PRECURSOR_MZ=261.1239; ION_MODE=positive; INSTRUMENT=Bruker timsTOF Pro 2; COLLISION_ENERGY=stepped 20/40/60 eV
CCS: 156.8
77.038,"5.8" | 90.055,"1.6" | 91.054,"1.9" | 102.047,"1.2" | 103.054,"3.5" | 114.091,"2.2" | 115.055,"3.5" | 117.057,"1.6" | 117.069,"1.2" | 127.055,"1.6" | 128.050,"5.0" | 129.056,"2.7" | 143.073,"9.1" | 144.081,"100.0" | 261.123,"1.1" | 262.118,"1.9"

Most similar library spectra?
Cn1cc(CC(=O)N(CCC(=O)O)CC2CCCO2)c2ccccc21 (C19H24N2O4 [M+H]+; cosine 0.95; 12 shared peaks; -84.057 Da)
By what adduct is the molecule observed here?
[M+H]+
What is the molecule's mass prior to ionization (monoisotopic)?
260.1161
Candidate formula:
C14H16N2O3
Major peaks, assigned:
144.081 C10H10N+, 143.073 C10H9N+, 128.050 C9H6N+, 115.055 C9H7+, 77.038 C6H5+
Informative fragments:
77.038 = phenyl
Best-matching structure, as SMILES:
CC(NC(=O)Cc1cn(C)c2ccccc12)C(=O)O
